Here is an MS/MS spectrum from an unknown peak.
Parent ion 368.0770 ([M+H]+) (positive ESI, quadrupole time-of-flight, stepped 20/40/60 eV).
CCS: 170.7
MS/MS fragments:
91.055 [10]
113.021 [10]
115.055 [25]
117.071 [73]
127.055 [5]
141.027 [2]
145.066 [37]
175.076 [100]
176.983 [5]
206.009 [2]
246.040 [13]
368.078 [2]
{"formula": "C17H15F2NO4S", "smiles": "O=S(=O)(c1cc(F)cc(F)c1)N1CCCC1c1ccc2c(c1)OCO2"}
